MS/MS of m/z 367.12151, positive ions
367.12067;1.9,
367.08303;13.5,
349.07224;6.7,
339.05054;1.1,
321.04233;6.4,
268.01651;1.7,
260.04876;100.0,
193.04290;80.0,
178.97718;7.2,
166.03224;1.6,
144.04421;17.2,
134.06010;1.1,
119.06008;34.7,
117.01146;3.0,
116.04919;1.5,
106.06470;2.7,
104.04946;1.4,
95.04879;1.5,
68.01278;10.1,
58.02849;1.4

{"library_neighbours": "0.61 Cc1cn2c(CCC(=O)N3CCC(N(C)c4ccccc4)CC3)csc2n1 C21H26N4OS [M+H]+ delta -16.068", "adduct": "[M+H]+", "candidate_formulas": "C10H24ClFN4O5S (+0.6 ppm), C14H18F4N4OS (+1.3 ppm), C19H18N4O2S (-2.2 ppm), C14H21F2N2O5P (-3.8 ppm), C27H14N2 (-4.0 ppm); 60 CHNOPSFCl formulas within 5 ppm", "formula": "C19H18N4O2S", "fragments": "260.04876 C12H10N3O2S+, 178.97718 C6HN3O2S+", "smiles": "Cc1ccc(NC(=O)CSc2nc(=O)cc(N)n2-c2ccccc2)cc1", "instrument": "Orbitrap ID-X", "collision_energy": "merged NCE 15/20/30/60"}
